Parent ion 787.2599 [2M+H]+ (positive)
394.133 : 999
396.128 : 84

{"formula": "C20H19N5O2S", "instrument": "Bruker timsTOF Pro 2", "collision_energy": "20 eV", "ccs": "284.7"}
